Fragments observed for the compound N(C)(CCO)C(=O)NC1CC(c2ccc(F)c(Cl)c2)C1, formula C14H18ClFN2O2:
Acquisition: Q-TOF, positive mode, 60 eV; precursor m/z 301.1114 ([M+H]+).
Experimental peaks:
76.0764 8 C3H10NO+
77.0402 3
107.0298 8 C7H4F+
108.0370 5 C7H5F+
115.0547 9 C9H7+
116.9907 4
126.0481 3
127.0549 22
128.0613 14 C10H8+
133.0458 56 C9H6F+
143.0066 100 C7H5ClF+
145.0453 6 C10H6F+
146.0532 39 C10H7F+
147.0612 97 C10H8F+
Ion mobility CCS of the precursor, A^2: 178.0
